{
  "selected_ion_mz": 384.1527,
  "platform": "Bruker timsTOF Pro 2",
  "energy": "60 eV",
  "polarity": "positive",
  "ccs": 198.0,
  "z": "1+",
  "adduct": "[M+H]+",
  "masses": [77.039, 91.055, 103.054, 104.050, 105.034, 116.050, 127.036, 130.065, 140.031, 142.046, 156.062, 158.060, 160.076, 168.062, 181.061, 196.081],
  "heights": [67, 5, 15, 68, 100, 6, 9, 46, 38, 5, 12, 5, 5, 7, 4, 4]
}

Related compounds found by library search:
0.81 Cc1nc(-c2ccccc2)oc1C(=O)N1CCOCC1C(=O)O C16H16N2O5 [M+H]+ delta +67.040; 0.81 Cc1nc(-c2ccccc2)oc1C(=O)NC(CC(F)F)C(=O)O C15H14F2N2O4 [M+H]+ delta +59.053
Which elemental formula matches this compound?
C21H19F2N3O2
Any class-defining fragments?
77.039 = phenyl
Substructures:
amide; aniline nitrogen; benzene ring; piperazine; aryl fluoride
Annotation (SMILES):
Cc1nc(-c2ccccc2)oc1C(=O)N1CCN(c2cc(F)ccc2F)CC1
